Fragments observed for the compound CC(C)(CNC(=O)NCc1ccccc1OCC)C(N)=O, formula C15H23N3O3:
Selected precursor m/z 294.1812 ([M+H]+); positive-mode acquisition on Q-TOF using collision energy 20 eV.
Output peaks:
strong (>30%): 135.081 [C9H11O+] 277.155 [C15H21N2O3+]
medium (5-30%): 100.076 [C5H10NO+] 117.103 [C5H13N2O+]
weak (<5%): 91.055 [C7H7+] 107.086 [C8H11+] 143.082 [C6H11N2O2+] 249.160 [C14H21N2O2+]
Ion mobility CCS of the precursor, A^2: 166.4
